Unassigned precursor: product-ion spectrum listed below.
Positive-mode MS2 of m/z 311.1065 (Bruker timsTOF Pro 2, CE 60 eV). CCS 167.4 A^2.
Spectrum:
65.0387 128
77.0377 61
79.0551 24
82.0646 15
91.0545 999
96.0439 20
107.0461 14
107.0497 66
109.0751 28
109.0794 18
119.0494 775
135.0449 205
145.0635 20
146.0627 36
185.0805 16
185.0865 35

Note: [M+H]+ assumed; M = 311.1065 - 1.0073 = 310.0992 Da.
Note: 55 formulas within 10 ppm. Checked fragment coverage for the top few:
C13H16FN4O2P -0.9 ppm, 100%
C14H18N2O4S +1.6 ppm, 100%
C15H14N6S -2.7 ppm, 100%
C10H17F2N4O3P -4.5 ppm, 100%
C8H19N6O3PS +4.9 ppm, 100%
Equal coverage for C14H18N2O4S and C15H14N6S in the MS/MS; the formula we report is C14H18N2O4S (+1.6 ppm, RDBE 7).
Fragment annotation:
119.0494 C8H7O+, loss of C6H12N2O3S
107.0497 C7H7O+, loss of C7H12N2O3S
91.0545 C7H7+, loss of C7H12N2O4S; benzyl/tropylium
77.0377 C6H5+, loss of C8H14N2O4S; phenyl
65.0387 C5H5+, loss of C9H14N2O4S
Fragment-to-structure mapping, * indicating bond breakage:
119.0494 *c1ccc2c(c1)CCO2
Assigned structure CC1CN(S(=O)(=O)c2ccc3c(c2)CCO3)CC1C(N)=O; molecular formula C14H18N2O4S.
